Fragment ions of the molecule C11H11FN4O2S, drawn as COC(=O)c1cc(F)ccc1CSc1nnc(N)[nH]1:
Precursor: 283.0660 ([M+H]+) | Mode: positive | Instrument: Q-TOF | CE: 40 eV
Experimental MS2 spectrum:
m/z = 137.041 167.051 109.045 165.046 218.059 166.997 83.029 192.057 217.053
abundance = 1.00 0.77 0.76 0.05 0.04 0.03 0.03 0.03 0.02
assignment = [C8H6FO+] [C9H8FO2+] [C7H6F+] - - [C8H4FOS+] - - -
